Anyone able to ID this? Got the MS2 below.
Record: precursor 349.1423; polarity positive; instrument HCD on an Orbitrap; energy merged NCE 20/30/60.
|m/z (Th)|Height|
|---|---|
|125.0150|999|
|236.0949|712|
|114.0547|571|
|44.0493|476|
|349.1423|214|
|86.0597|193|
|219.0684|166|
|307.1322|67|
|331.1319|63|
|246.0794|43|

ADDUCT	[M+H]+
NEUTRAL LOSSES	H2O (water) to 331.1319; C2H2O (ketene) to 307.1322
FORMULA	C17H21ClN4O2
SMILES	C(Cc1cn(Cc2ccc(Cl)cc2)cn1)NC(=O)CN(C)C(C)=O
